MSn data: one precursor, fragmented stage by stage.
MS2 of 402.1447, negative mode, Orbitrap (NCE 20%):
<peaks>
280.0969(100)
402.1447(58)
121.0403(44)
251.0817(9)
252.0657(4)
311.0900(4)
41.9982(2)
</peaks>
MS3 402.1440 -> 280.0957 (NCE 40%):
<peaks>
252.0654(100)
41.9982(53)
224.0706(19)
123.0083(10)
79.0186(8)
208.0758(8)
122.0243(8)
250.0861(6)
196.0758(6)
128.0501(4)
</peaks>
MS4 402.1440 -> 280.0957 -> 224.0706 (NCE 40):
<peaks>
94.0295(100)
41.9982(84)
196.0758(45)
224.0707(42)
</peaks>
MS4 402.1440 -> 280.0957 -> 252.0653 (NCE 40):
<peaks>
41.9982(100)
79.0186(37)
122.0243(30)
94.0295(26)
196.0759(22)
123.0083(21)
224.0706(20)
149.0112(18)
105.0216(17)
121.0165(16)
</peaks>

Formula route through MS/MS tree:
C23H20N3O4- -(C6H6N2O)-> C17H14NO3- -(C3H4O)-> C14H10NO2-
C23H20N3O4- -(C6H6N2O)-> C17H14NO3- -(C2H4)-> C15H10NO3-
1. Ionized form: [M-H]-
2. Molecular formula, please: C23H21N3O4
3. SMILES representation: O=C(NC(Cc1ccccc1)C(=O)Nc1ccc2c(c1)OCCO2)c1cccnc1
